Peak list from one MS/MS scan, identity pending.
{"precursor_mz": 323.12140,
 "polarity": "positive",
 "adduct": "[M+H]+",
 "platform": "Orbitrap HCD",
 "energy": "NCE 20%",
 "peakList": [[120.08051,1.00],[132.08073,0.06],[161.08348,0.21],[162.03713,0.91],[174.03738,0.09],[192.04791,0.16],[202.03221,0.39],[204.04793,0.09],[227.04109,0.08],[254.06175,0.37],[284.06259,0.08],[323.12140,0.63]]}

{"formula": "C19H18N2OS", "smiles": "Cn1cc(SCC(=O)N2CCc3ccccc32)c2ccccc21"}
